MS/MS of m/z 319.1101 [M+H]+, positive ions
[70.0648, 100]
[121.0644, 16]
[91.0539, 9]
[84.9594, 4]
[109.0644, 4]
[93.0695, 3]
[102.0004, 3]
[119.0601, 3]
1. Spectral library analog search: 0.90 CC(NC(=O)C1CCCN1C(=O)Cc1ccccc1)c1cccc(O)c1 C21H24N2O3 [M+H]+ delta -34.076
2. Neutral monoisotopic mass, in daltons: 318.1038
3. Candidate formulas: C11H18F4N2O2S (+1.0 ppm), C9H15FN8O2S (+1.7 ppm), C16H18N2O3S (-3.1 ppm); 33 CHNOPSFCl formulas within 5 ppm
4. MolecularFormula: C16H18N2O3S
5. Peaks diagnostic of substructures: 91.0539 = benzyl/tropylium, 70.0648 = pyrrolinium (proline/pyrrolidine immonium)
6. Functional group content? amide, methoxy, benzene ring, pyrrolidine, thiazole
7. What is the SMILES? COc1ccccc1CC(=O)N1CCC(Oc2nccs2)C1
8. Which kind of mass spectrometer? Orbitrap ID-X
9. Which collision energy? 60% (normalized)
